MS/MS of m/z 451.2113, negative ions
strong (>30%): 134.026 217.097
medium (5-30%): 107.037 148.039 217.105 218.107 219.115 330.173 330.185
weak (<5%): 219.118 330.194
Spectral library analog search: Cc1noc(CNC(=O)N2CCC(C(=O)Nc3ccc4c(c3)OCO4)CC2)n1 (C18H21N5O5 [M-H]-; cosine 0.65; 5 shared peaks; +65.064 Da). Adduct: [M+Cl]-. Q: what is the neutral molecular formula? C22H32N4O4. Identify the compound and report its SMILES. CC(C)NC(=O)N1CCCC(C(=O)Nc2cccc(OCC(=O)N3CCCC3)c2)C1. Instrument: Bruker timsTOF Pro 2. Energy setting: 60 eV. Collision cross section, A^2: 210.0.
